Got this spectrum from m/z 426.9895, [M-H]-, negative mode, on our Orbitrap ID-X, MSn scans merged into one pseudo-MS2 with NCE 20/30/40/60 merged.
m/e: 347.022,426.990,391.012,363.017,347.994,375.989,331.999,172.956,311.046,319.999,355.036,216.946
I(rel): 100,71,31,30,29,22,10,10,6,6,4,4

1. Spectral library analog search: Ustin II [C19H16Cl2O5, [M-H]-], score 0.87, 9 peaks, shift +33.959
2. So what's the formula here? C19H15Cl3O5
3. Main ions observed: 391.012 C19H13Cl2O5-; 375.989 C18H10Cl2O5-; 363.017 C18H13Cl2O4-; 347.994 C17H10Cl2O4-; 347.022 C18H13Cl2O3-
4. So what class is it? Phenylpropanoids and polyketides > Depsides and depsidones
5. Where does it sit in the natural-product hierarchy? Polyketides; Aromatic polyketides
6. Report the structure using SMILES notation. C(C)=C(C)c1c(Cl)c(O)c(C)c2c1Oc1c(Cl)c(O)c(Cl)c(C)c1C(=O)O2
7. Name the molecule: Ustin
